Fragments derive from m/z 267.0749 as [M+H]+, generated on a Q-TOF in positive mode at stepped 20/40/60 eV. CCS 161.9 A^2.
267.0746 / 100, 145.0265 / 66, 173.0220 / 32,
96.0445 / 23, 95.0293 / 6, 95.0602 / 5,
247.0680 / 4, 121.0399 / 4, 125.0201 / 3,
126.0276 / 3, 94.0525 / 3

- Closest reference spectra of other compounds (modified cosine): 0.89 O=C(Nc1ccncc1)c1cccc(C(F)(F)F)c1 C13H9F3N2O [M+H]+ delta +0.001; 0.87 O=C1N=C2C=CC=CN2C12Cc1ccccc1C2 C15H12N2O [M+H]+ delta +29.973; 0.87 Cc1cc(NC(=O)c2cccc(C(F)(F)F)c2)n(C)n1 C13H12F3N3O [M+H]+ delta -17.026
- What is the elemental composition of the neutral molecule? C13H9F3N2O
- Which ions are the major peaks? 173.0220 C8H4F3O+; 145.0265 C7H4F3+; 95.0602 C5H7N2+
- Structure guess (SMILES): O=C(Nc1cccnc1)c1cccc(C(F)(F)F)c1
